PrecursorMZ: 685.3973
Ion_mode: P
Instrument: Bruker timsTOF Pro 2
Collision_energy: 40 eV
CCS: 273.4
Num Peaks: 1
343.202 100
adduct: [2M+H]+
formula: C20H26N2O3
